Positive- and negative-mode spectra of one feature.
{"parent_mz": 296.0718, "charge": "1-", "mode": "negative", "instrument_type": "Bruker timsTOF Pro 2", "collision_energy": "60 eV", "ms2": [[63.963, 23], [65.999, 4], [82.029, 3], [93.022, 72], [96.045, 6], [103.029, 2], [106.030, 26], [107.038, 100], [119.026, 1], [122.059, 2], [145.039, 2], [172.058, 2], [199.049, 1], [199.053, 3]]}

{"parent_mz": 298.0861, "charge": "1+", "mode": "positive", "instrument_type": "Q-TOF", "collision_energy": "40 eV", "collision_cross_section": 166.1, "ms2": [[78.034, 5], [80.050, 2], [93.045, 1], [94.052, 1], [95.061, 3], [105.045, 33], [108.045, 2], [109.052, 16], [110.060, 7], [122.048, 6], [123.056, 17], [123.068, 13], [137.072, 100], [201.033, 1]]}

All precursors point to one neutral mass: 297.0791 from 296.0718 as [M-H]-, 297.0788 from 298.0861 as [M+H]+.
Q: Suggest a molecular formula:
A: C12H15N3O4S
Q: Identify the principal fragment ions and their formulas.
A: from the [M-H]- precursor, 107.038 C6H5NO-, 106.030 C6H4NO-, 96.045 C5H6NO-, 93.022 C5H3NO-, 63.963 O2S-
Q: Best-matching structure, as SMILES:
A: COc1cc(CNS(=O)(=O)c2c(C)noc2C)ccn1
